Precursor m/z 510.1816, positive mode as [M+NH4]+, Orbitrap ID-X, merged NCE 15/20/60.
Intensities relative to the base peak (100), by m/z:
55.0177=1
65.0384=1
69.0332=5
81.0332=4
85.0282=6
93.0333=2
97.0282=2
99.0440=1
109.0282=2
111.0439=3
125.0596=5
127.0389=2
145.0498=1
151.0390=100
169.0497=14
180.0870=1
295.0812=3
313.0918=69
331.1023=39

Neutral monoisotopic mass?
492.1479
Determine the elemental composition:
C20H28O14
functional_groups:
ester; phenol; alcohol; methoxy; glycoside; benzene ring
Q: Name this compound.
6-O-Vanilloylsucrose
SMILES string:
COc1cc(C(=O)OCC2OC(OC3(CO)OC(CO)C(O)C3O)C(O)C(O)C2O)ccc1O
